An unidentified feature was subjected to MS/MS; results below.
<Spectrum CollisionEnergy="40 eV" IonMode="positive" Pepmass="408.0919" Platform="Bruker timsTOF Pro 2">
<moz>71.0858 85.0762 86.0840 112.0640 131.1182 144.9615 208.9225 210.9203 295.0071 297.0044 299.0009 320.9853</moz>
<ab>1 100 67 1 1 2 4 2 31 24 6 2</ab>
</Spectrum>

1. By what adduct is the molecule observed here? [M+H]+
2. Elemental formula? C16H23Cl2N3O3S
3. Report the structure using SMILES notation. CCC(CC)NC(=O)N1CCN(S(=O)(=O)c2cc(Cl)ccc2Cl)CC1
